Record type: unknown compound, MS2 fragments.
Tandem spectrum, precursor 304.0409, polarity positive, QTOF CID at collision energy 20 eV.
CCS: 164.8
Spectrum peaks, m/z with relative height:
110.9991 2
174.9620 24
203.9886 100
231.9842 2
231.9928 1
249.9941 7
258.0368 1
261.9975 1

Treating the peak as [M+H]+ leaves a neutral of 304.0409 - 1.0073 = 303.0336 Da.
Elemental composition C12H14ClNO4S (+1.4 ppm, RDBE 6), picked from 63 formulas within 10 ppm.
Product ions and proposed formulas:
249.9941 C8H9ClNO4S+, loss of C4H6
203.9886 C7H7ClNO2S+, loss of C5H8O2
174.9620 C6H4ClO2S+, loss of C6H11NO2
Cleavage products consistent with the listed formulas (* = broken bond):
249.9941 *N(CC(=O)O)S(=O)(=O)c1cccc(Cl)c1
174.9620 *S(=O)(=O)c1cccc(Cl)c1
Pretty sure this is O=C(O)CN(CC1CC1)S(=O)(=O)c1cccc(Cl)c1 - formula checks out as C12H14ClNO4S.
